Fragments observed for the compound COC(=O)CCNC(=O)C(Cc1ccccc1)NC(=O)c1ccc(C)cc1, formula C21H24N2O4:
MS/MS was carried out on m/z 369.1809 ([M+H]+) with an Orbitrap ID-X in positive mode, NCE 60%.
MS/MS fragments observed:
91.0538 7 "C7H7+"
109.0644 4
119.0487 100 "C8H7O+"
